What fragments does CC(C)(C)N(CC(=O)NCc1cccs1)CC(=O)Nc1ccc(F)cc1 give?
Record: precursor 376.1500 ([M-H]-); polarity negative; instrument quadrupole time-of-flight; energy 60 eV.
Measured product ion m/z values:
mz,intensity,formula
82.996,3,C4H3S-
90.036,9,
110.041,100,C6H5FN-
111.020,5,
150.037,3,C8H5FNO-
